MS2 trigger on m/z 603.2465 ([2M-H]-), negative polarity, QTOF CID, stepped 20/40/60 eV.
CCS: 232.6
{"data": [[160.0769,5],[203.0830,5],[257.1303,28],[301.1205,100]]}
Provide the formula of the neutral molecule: C16H18N2O4
IHD? 9
Predicted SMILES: O=C(O)C1CCN(C(=O)c2cccc(N3CCCC3=O)c2)C1
